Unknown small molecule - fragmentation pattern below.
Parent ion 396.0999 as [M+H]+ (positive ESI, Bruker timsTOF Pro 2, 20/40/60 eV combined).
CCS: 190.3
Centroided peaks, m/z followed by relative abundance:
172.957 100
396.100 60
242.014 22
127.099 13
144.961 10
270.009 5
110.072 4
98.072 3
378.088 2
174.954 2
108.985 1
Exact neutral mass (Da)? 395.0916. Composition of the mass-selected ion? C17H20Cl2N5O2+. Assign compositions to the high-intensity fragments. 270.009 C12H10Cl2NO2+, 242.014 C11H10Cl2NO+, 172.957 C7H3Cl2O+, 144.961 C6H3Cl2+, 127.099 C5H11N4+, 110.072 C5H8N3+, 98.072 C4H8N3+. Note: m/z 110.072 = C5H8N3+. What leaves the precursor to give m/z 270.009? C5H10N4. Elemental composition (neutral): C17H19Cl2N5O2. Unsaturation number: 10. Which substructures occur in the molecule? amide, benzene ring, pyrrolidine, aryl chloride. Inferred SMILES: Cc1nnc(CNC(=O)C2CCCN2C(=O)c2cc(Cl)ccc2Cl)n1C.
